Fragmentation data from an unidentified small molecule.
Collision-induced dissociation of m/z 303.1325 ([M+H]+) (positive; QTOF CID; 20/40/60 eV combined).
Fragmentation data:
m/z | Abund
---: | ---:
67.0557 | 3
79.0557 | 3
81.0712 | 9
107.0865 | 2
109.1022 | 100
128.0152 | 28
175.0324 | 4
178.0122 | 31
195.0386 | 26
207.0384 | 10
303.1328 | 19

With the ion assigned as [M+H]+, the free molecule has mass 303.1325 - 1.0073 = 302.1252.
39 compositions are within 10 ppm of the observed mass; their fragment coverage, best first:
C9H15FN8O3 +0.4 ppm, 100%
C11H18F4N2O3 -0.4 ppm, 100%
C14H17F3N2O2 +3.3 ppm, 100%
C10H19N6O3P -1.3 ppm, 98%
C11H19ClN6O2 -1.9 ppm, 98%
Tie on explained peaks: C14H17F3N2O2 vs C9H15FN8O3. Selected C14H17F3N2O2 at +3.3 ppm, RDBE 6.
Assigned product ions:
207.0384 C7H6F3N2O2+, loss of C7H12
195.0386 C6H6F3N2O2+, loss of C8H12
178.0122 C6H3F3NO2+, loss of C8H15N
175.0324 C6H5F2N2O2+, loss of C8H13F
109.1022 C8H13+, loss of C6H5F3N2O2
81.0712 C6H9+, loss of C8H9F3N2O2
Product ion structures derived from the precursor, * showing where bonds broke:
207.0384 *CNC(=O)c1c(C)noc1C(F)(F)F
195.0386 *NC(=O)c1c(C)noc1C(F)(F)F
178.0122 *C(=O)c1c(C)noc1C(F)(F)F
109.1022 *CC1(C2CC2)CCC1
Result: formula C14H17F3N2O2, SMILES Cc1noc(C(F)(F)F)c1C(=O)NCC1(C2CC2)CCC1
